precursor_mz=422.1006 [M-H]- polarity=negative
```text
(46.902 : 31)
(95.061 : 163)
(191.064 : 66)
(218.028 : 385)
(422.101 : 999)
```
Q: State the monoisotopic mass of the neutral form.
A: 423.1087
Q: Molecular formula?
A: C19H22FN3O3S2
Q: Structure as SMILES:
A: CCOc1ccc(S(=O)(=O)NCC(c2ccsc2)n2nc(C)cc2C)cc1F
Q: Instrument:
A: Orbitrap ID-X
Q: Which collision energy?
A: NCE 20%
